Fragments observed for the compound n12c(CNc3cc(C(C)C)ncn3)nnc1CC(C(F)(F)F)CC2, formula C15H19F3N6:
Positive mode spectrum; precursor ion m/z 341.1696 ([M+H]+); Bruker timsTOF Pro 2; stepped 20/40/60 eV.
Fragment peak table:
108.0690|2
134.0720|11
135.0797|17
138.1034|2
150.1035|78
192.0752|13
204.0752|8
341.1716|100
CCS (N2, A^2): 185.7
